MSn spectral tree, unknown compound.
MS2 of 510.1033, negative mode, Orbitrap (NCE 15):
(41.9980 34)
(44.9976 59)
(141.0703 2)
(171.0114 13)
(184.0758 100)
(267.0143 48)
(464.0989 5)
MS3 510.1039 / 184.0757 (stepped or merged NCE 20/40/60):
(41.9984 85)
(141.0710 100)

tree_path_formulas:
C26H24NO6S2-, minus C14H14O5S2 gives C12H10NO-
Adduct: [M+HCOO]-
Formula: C25H23NO4S2
Smiles: O=S(=O)(c1ccc(OC)cc1)C(CNC(=O)Cc1cccc2ccccc12)c1cccs1
